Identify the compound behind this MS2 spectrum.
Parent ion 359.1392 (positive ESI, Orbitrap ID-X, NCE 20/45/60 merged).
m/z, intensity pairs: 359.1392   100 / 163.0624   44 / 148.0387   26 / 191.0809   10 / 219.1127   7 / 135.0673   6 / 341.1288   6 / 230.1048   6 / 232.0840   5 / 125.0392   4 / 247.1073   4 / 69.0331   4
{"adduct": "[M+H]+", "formula": "C19H19FN2O4", "groups": "amide; lactam; methoxy; benzene ring; aryl fluoride", "smiles": "COc1ccc(NC(=O)COc2ccccc2F)cc1N1CCCC1=O"}
